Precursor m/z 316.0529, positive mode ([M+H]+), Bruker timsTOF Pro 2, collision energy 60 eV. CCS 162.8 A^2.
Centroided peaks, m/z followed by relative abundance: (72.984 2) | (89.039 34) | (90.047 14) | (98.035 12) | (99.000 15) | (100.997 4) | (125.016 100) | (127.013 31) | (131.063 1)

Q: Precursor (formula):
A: C12H15ClN3O3S+
Q: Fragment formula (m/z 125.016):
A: C7H6Cl+
Q: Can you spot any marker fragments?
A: 125.016 = chlorobenzyl
Q: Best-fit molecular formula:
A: C12H14ClN3O3S
Q: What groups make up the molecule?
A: sulfone, benzene ring, aryl chloride
Q: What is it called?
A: 5-[(3-chlorophenyl)methanesulfonyl]-4-propyl-4H-1,2,4-triazol-3-ol
Q: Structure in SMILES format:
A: CCCn1c(O)nnc1S(=O)(=O)Cc1cccc(Cl)c1
